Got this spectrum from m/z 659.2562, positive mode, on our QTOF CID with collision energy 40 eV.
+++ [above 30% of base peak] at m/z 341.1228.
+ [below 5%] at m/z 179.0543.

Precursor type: [2M+Na]+
Elemental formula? C15H18N4O4
Fragment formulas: 179.0543 C5H8N4NaO2+
2D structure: Cc1noc(CNC(=O)NC(C)(C)c2ccc3c(c2)OCO3)n1
